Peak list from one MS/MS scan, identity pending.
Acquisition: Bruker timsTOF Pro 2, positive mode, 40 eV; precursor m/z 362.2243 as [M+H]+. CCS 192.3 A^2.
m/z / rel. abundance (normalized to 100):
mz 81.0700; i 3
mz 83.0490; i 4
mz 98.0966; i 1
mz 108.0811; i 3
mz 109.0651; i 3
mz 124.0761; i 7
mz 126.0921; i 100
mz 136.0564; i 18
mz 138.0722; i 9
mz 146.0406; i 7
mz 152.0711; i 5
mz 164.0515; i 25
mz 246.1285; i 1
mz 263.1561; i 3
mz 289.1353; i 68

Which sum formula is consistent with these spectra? C20H28FN3O2. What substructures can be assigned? amide; urea; benzene ring; piperidine; aryl fluoride. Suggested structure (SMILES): CC(C)CNC(=O)N1CCCC(CC(=O)N2CCc3cc(F)ccc32)C1. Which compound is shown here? 3-[2-(5-fluoro-2,3-dihydro-1H-indol-1-yl)-2-oxoethyl]-N-(2-methylpropyl)piperidine-1-carboxamide.
